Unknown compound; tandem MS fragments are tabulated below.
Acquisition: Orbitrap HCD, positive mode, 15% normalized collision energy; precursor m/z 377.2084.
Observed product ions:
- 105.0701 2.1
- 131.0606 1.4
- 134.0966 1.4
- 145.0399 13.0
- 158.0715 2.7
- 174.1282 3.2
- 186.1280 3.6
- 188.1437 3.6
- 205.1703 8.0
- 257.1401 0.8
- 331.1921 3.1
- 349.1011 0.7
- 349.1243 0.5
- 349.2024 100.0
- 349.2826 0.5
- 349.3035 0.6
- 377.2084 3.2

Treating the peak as [M+H]+ leaves a neutral of 377.2084 - 1.0073 = 376.2011 Da.
A 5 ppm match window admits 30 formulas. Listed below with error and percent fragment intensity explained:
C21H24N6O -0.1 ppm, 98%
C13H26ClFN10 -0.9 ppm, 91%
C21H32N2S2 +1.1 ppm, 85%
C16H24F4N6 +3.4 ppm, 85%
C20H28N2O5 +3.5 ppm, 94%
Looks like C21H24N6O is the answer: fragments fit, -0.1 ppm, RDBE 13.
Annotated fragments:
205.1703 C13H21N2+, loss of C8H4N4O
188.1437 C13H18N+, loss of C8H7N5O
186.1280 C13H16N+, loss of C8H9N5O
174.1282 C12H16N+, loss of C9H9N5O
Substructure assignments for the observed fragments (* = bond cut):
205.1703 *NCC1CCN(CCc2ccccc2)C1
188.1437 *CC1CCN(CCc2ccccc2)C1
186.1280 *CC1CCN(CCc2ccccc2)C1
174.1282 *C1CCN(CCc2ccccc2)C1
Record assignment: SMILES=O=C(NCC1CCN(CCc2ccccc2)C1)c1ccc(-n2cnnn2)cc1; formula=C21H24N6O
